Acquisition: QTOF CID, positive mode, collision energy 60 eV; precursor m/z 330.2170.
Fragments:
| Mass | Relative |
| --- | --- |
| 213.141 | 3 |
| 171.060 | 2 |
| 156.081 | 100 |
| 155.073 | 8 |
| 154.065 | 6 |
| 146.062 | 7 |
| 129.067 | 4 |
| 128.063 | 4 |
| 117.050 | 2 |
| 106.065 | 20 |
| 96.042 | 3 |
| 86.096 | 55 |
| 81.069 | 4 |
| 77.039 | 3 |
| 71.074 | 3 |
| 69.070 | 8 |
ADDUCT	[M+H]+
FORMULA	C19H27N3O2
SMILES	C1(C#N)CCCC(Nc2ccc(CC(=O)NC(CC)CO)cc2)C1
